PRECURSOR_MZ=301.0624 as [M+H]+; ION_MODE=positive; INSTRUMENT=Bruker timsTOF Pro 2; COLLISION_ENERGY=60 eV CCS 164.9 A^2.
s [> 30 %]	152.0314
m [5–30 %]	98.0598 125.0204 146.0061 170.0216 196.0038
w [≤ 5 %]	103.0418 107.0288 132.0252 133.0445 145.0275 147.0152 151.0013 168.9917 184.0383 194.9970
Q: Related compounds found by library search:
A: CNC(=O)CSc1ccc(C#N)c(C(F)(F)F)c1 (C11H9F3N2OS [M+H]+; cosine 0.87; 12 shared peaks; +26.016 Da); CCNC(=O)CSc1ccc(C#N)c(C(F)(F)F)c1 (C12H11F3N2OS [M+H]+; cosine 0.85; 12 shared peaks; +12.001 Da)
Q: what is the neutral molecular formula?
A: C13H11F3N2OS
Q: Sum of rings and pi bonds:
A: 8
Q: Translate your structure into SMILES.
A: C=CCNC(=O)CSc1ccc(C#N)c(C(F)(F)F)c1
